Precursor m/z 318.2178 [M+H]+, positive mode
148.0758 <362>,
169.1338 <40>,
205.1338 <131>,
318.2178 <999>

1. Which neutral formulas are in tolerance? C18H27N3O2 (+0.6 ppm), C15H28FN3O3 (-3.0 ppm), C13H28ClN7 (+3.3 ppm), C16H32NO3P (-4.6 ppm); 7 CHNOPSFCl formulas within 5 ppm
2. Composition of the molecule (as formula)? C18H27N3O2
3. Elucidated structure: CN(C)c1cccc(C(=O)N2CCCN(C3CCOC3)CC2)c1
4. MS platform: Orbitrap ID-X
5. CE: NCE 20
